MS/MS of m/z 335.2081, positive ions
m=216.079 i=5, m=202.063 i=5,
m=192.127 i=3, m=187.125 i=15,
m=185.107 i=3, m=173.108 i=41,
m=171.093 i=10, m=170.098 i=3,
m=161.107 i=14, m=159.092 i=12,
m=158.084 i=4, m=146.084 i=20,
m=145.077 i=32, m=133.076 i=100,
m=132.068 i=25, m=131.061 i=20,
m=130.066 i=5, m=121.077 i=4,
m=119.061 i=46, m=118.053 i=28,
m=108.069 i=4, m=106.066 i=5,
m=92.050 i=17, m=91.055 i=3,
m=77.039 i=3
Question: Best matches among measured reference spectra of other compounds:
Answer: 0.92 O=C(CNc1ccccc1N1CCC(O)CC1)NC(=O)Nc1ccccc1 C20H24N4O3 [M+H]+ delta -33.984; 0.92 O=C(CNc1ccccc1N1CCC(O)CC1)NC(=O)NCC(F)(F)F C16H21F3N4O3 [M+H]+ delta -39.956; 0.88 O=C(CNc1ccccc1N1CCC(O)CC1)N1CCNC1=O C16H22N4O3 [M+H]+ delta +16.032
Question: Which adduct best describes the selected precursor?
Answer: [M+H]+
Question: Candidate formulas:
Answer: C17H26N4O3 (+1.0 ppm), C16H30O7 (+5.0 ppm), C15H23FN8 (-6.4 ppm), C12H24F2N8O (-9.8 ppm); 20 CHNOPSFCl formulas within 10 ppm
Question: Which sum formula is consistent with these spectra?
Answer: C17H26N4O3
Question: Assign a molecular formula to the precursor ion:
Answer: C17H27N4O3+
Question: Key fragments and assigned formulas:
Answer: 173.108 C11H13N2+, 146.084 C9H10N2+, 145.077 C9H9N2+, 133.076 C8H9N2+, 132.068 C8H8N2+, 131.061 C8H7N2+, 119.061 C7H7N2+, 118.053 C7H6N2+
Question: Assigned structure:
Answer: CCCNC(=O)NC(=O)CNc1ccccc1N1CCC(O)CC1
Question: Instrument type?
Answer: Bruker timsTOF Pro 2
Question: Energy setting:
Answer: 60 eV
Question: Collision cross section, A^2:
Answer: 184.3
